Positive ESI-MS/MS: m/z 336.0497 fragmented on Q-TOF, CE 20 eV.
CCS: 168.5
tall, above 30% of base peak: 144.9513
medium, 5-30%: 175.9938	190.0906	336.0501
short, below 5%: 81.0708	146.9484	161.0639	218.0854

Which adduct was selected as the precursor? [M+H]+. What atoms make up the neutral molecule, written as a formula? C13H18ClNO3S2. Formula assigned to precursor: C13H19ClNO3S2+. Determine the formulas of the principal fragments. 218.0854 C9H16NO3S+; 190.0906 C8H16NO2S+; 175.9938 C6H7ClNOS+; 144.9513 C5H2ClOS+. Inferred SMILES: CN(C(=O)c1ccc(Cl)s1)C1CCCCC1S(C)(=O)=O. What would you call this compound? 5-chloro-N-(2-methanesulfonylcyclohexyl)-N-methylthiophene-2-carboxamide.
